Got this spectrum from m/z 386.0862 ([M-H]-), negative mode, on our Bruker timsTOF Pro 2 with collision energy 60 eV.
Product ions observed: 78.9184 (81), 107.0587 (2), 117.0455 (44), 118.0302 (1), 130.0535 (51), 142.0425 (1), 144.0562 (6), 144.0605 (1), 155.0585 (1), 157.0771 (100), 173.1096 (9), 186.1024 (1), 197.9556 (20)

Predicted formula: C19H22BrN3O. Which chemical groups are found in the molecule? methoxy; secondary amine; benzene ring; imidazole; aryl bromide. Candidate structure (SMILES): COc1ccc(CNC(c2nc3ccccc3[nH]2)C(C)C)cc1Br.
